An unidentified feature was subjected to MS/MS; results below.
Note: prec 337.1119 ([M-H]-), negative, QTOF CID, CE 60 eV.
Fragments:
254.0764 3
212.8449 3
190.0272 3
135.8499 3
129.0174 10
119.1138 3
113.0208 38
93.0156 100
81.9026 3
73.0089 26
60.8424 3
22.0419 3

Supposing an [M-H]- ion, M works out to 337.1119 + 1.0073 = 338.1192 Da.
Accurate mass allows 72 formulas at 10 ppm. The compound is C15H16F2N4O3 (+0.4 ppm, 9 rings plus double bonds).
Assigned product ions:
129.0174 C6H3F2O-, loss of C9H12N4O2
113.0208 C6H3F2-, loss of C9H12N4O3
Product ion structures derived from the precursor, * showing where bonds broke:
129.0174 *Oc1c(F)ccc(F)c1*
113.0208 *c1c(F)ccc(F)c1*
The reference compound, COc1c(F)ccc(F)c1C(=O)NCC1CCOC1c1ncn[nH]1, has the formula C15H16F2N4O3.
